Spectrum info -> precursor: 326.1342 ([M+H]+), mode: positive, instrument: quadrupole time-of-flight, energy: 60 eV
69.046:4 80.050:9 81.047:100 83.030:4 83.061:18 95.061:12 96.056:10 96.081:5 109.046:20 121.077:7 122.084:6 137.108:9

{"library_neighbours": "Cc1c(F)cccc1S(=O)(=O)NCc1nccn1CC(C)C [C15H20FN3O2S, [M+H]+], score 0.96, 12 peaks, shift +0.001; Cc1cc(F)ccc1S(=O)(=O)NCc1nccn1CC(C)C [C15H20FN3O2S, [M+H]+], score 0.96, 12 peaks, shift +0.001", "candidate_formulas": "C14H19N3O6 (-1.4 ppm), C15H20FN3O2S (+2.8 ppm), C12H19ClF3N5 (-3.6 ppm); 47 CHNOPSFCl formulas within 10 ppm", "formula": "C15H20FN3O2S", "fragments": "137.108 C8H13N2+; 122.084 C7H10N2+; 109.046 C7H6F+; 83.061 C4H7N2+; 69.046 C3H5N2+", "smiles": "Cc1ccc(S(=O)(=O)NCc2nccn2CC(C)C)cc1F"}
